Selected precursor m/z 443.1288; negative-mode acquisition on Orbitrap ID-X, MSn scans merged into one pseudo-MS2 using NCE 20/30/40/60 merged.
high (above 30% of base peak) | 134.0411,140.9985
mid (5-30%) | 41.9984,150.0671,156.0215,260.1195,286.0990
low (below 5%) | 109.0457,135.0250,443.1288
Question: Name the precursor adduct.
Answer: [M-H]-
Question: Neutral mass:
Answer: 444.1364
Question: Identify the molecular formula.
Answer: C22H22ClFN4O3
Question: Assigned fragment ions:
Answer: 150.0671 C7H8N3O-, 109.0457 C7H6F-, 41.9984 CNO-
Question: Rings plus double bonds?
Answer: 13
Question: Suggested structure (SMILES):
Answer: COc1ccc(Cl)cc1NC(=O)N1CCCC(c2nnc(Cc3ccc(F)cc3)o2)C1
